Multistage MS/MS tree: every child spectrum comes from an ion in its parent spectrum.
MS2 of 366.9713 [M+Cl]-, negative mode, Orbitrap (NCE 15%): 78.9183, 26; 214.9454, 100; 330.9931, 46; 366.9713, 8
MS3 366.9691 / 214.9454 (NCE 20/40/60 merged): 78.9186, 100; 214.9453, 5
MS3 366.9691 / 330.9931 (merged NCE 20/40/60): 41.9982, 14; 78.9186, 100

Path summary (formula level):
C11H13BrClN2O5-, minus C5H9ClO3 gives C6H4BrN2O2-
C11H13BrClN2O5-, minus ClH gives C11H12BrN2O5-
1. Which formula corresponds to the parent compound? C11H13BrN2O5
2. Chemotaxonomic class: Pyrimidine nucleosides / Pyrimidine 2-deoxyribonucleosides
3. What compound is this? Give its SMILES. O=c1[nH]c(=O)n(C2CC(O)C(CO)O2)cc1C=CBr
4. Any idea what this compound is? Brivudine
